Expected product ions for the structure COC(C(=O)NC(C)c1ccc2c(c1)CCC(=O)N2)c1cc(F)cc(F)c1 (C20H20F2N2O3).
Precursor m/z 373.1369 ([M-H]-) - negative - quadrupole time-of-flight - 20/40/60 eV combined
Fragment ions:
strong (>30%): 126.0568 171.0133 171.0198 171.0249 200.0576 [C11H8N2O2-] 327.1087 [C19H15F2NO2-] 327.1172 [C18H16FN2O3-]
medium (5-30%): 265.1032
Collision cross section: 208.6
